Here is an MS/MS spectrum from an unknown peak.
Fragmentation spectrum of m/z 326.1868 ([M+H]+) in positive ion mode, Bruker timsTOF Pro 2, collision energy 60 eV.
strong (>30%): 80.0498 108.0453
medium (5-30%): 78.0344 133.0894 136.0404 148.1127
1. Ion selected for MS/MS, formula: C19H24N3O2+
2. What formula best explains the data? C19H23N3O2
3. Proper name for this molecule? 1-{2-[4-(2,3-dimethylphenyl)piperazin-1-yl]-2-oxoethyl}-1,2-dihydropyridin-2-one
4. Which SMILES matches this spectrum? Cc1cccc(N2CCN(C(=O)Cn3ccccc3=O)CC2)c1C
